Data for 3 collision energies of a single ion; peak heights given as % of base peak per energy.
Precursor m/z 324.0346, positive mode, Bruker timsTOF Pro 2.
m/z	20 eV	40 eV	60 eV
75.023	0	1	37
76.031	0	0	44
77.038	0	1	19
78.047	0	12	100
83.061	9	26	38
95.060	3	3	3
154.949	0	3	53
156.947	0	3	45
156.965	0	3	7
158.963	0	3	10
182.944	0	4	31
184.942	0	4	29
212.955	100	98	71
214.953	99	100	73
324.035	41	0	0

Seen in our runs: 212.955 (C8H6BrO2+) tops the low-energy scan, 78.047 (C6H6+) tops the high-energy scan.
Adduct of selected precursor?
[M+H]+
Interpreted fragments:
212.955 C8H6BrO2+; 182.944 C7H4BrO+; 154.949 C6H4Br+; 83.061 C4H7N2+; 78.047 C6H6+; 77.038 C6H5+; 76.031 C6H4+; 75.023 C6H3+
Suggest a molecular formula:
C13H14BrN3O2
Structure, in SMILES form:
Cn1nccc1CNCc1cc(Br)c2c(c1)OCO2
